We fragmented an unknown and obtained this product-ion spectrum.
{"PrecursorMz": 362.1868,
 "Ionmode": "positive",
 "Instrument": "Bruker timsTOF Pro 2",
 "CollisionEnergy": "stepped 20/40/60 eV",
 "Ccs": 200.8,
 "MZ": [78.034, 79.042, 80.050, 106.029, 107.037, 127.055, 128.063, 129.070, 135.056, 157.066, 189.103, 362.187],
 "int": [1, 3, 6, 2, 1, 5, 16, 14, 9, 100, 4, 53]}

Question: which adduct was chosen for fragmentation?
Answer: [M+H]+
Question: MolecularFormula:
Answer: C22H23N3O2
Question: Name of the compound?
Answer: N-[1-(pyridine-4-carbonyl)piperidin-4-yl]-7,8-dihydronaphthalene-2-carboxamide
Question: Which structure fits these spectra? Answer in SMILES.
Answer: c1(C(=O)N2CCC(NC(=O)c3ccc4c(c3)CCC=C4)CC2)ccncc1
